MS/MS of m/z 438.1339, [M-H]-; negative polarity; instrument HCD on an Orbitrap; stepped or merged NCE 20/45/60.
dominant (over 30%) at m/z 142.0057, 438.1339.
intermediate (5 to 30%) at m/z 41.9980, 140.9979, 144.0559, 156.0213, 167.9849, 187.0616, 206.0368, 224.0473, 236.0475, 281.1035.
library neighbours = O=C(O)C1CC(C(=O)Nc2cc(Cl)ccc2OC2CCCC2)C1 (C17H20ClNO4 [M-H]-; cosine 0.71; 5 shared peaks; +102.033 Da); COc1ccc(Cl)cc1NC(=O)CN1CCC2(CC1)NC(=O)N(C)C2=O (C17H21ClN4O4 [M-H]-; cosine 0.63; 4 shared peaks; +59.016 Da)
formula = C22H22ClN5O3
fragments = 281.1035 C15H13N4O2-, 236.0475 C12H11ClNO2-, 224.0473 C12H6N3O2-, 41.9980 CNO-
groups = amide; methoxy; benzene ring; pyridine; piperidine; pyrazole; aryl chloride
name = N-(5-CHLORO-2-METHOXYPHENYL)-1-[5-(PYRIDIN-2-YL)-1H-PYRAZOLE-3-CARBONYL]PIPERIDINE-3-CARBOXAMIDE
smiles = COc1ccc(Cl)cc1NC(=O)C1CCCN(C(=O)c2cc(-c3ccccn3)n[nH]2)C1
